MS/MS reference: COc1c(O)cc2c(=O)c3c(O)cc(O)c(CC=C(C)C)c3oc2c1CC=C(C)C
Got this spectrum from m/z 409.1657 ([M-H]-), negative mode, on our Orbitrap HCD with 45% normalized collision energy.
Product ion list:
high (>30%):
351.0850, 339.0851 [C19H15O6-]
mid (5-30%):
377.1375 [C23H21O5-], 311.0910 [C18H15O5-]
low (<5%):
394.1402 [C23H22O6-], 393.1325 [C23H21O6-], 379.1170 [C22H19O6-], 375.1220 [C23H19O5-], 365.1010, 326.0778 [C18H14O6-]
